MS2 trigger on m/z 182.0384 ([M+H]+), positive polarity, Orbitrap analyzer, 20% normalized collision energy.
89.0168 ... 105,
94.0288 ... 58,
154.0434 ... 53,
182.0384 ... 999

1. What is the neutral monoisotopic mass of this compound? 181.0310
2. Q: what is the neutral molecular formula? C7H7N3OS
3. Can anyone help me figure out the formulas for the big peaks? 154.0434 C6H8N3S+
4. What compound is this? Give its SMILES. CSc1n[nH]c(-c2ccco2)n1
